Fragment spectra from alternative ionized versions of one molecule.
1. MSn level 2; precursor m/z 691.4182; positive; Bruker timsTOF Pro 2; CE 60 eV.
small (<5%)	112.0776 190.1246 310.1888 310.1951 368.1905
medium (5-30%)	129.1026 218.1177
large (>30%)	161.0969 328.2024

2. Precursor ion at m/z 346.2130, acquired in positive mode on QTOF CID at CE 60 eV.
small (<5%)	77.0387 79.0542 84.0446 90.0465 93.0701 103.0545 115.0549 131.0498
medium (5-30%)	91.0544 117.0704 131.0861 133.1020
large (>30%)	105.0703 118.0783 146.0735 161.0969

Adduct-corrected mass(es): 345.2055 from 691.4182 as [2M+H]+, 345.2057 from 346.2130 as [M+H]+.
1. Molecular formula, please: C19H27N3O3
2. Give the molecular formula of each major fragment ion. from the [M+H]+ precursor, 161.0969 C11H13O+; 133.1020 C10H13+; 131.0861 C10H11+; 118.0783 C9H10+; 117.0704 C9H9+
3. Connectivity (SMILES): CC(C)(C)c1ccc(C(=O)NCC(=O)NC2CCNC(=O)CC2)cc1
4. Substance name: 2-[(4-tert-butylphenyl)formamido]-N-(7-oxoazepan-4-yl)acetamide
